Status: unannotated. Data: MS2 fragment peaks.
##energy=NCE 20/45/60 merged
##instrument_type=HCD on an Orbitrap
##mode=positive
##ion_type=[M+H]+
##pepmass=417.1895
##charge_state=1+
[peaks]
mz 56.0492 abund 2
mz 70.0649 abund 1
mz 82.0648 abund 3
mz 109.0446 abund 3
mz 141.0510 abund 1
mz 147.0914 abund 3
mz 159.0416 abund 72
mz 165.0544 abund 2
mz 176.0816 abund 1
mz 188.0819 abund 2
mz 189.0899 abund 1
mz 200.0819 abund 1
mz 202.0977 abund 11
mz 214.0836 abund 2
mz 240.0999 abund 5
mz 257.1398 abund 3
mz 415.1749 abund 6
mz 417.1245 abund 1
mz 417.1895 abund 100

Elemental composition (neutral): C22H23F3N4O. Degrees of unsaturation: 12. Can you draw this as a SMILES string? Cn1nc(C2CCN(Cc3cccc(C(F)(F)F)c3)CC2)n(-c2ccccc2)c1=O.
